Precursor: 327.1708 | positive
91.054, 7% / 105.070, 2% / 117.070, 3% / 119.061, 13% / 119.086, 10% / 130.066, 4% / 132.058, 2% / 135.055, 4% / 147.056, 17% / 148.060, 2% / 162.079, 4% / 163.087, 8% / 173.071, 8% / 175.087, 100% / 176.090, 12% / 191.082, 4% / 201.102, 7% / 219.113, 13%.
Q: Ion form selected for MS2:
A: [M+H]+
Q: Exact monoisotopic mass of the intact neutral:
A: 326.1630
Q: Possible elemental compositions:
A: C10H24FN6O3P (+1.1 ppm), C19H22N2O3 (+1.5 ppm), C18H27ClO3 (-4.1 ppm), C14H22F4N2O2 (+5.5 ppm), C13H24F2N2O5 (-5.5 ppm); 39 CHNOPSFCl formulas within 10 ppm
Q: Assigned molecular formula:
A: C19H22N2O3
Q: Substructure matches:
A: alcohol; benzene ring; imidazole
Q: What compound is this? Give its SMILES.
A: CCn1c(=O)n(CC(O)COc2cccc(C)c2)c2ccccc21
Q: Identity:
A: 1-ethyl-3-[2-hydroxy-3-(3-methylphenoxy)propyl]-2,3-dihydro-1H-1,3-benzodiazol-2-one
Q: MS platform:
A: Bruker timsTOF Pro 2
Q: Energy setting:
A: 40 eV
Q: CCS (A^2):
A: 178.9
